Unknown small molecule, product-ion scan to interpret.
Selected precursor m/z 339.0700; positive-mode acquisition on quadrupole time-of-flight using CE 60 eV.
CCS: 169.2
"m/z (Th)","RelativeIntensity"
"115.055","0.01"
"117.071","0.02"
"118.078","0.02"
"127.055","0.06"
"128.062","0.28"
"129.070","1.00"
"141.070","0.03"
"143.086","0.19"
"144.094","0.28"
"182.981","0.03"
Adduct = [M+H]+
Formula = C15H19BrN2O2
Smiles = O=C(CNC(C)=O)N1CCCC1c1ccc(Br)c(C)c1
